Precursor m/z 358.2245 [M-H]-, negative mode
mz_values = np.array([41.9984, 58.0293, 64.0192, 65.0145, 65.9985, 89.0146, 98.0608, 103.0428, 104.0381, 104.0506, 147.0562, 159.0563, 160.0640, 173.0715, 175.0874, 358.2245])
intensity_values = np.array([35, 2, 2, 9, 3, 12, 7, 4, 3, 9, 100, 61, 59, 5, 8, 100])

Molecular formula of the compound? C19H29N5O2. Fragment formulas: 159.0563 C9H7N2O-, 147.0562 C8H7N2O-, 41.9984 CNO-. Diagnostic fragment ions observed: 41.9984 = cyanate. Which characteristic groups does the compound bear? amide; tertiary amine; nitrile; pyridine; piperazine. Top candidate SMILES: Cc1[nH]c(=O)c(C#N)c(C)c1CCC(=O)NCC(C)N1CCN(C)CC1. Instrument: Orbitrap ID-X, MSn scans merged into one pseudo-MS2. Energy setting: NCE 20/40/45/60 merged.
